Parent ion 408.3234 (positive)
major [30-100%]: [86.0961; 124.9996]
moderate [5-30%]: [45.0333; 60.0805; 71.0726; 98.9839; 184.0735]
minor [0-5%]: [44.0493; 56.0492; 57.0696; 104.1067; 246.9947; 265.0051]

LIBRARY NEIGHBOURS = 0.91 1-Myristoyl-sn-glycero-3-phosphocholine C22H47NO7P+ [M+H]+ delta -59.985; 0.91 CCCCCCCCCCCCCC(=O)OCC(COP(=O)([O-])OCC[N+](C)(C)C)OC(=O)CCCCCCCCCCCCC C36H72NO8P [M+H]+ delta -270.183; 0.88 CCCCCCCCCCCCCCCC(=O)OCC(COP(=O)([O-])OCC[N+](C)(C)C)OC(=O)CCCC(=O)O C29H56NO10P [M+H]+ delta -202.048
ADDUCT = [M]+
FORMULA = C21H47NO4P+
PRECURSOR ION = C21H47NO4P+
CLASS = Organic nitrogen compounds > Organonitrogen compounds > Quaternary ammonium salts
NP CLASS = Fatty acids; Glycerophospholipids; Glycerophosphocholines
GROUPS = quaternary ammonium; phosphate; long alkyl chain
NAME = Miltefosine
SMILES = CCCCCCCCCCCCCCCCOP(=O)(O)OCC[N+](C)(C)C
REPORTED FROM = Xenorhabdus nematophila, Carica papaya
INSTRUMENT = Orbitrap ID-X
COLLISION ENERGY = NCE 60%
